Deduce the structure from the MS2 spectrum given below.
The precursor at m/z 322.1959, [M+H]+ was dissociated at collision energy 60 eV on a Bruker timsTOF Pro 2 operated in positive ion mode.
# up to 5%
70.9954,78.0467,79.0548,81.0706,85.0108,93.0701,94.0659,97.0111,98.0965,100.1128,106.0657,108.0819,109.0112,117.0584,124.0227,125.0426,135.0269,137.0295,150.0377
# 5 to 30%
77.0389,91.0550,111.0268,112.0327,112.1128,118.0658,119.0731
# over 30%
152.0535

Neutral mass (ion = [M+H]+): 322.1959 - 1.0073 = 321.1886 Da.
There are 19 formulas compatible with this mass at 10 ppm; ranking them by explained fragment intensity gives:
C17H27N3OS +3.5 ppm, 94%
C10H24FN9S +8.4 ppm, 89%
C14H28FN3O2S 0.0 ppm, 40%
C19H25F2NO -5.6 ppm, 37%
Fragment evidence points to C17H27N3OS; deviation +3.5 ppm, 6 rings plus double bonds.
With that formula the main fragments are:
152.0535 C8H10NS+, loss of C9H18N2O
112.1128 C7H14N+, loss of C10H14N2OS
108.0819 C7H10N+, loss of C10H18N2OS
98.0965 C6H12N+, loss of C11H16N2OS
94.0659 C6H8N+, loss of C11H20N2OS
79.0548 C6H7+, loss of C11H21N3OS
What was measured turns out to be CC1CCCN(C(=O)CN(C)Cc2nc3c(s2)CCCC3)C1, i.e. C17H27N3OS.
